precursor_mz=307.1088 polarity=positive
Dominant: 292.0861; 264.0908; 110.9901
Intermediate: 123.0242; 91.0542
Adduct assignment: [M+H]+. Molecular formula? C18H14N2O3. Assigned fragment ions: 292.0861 C17H12N2O3+, 264.0908 C16H12N2O2+, 91.0542 C7H7+. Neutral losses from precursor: CH3 (a methyl radical) to 292.0861. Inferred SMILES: c1ccc2c3oc(-c4ccc(OC)cc4)nc3c(=O)n(C)c2c1. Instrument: Orbitrap ID-X. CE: 60% (normalized).
